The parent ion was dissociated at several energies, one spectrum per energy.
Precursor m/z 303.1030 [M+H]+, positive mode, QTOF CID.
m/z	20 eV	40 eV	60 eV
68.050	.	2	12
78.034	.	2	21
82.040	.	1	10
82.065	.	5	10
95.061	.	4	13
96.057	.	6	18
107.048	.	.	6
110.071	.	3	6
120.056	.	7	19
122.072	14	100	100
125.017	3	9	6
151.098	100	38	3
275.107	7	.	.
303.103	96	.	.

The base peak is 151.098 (C7H11N4+) when the collision energy is low and 122.072 (C6H8N3+) when it is high.
Formula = C13H14N6OS
Smiles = c1csc(-c2noc(CNC3CCc4ncnn4C3)n2)c1
